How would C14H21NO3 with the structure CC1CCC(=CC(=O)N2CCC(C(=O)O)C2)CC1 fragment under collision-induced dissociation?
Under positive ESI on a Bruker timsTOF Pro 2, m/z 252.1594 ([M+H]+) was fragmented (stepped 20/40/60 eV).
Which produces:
strong (>30%): 137.0967 252.1601
medium (5-30%): 67.0546 77.0389 81.0702 91.0546 93.0701 95.0859 109.1014 116.0712
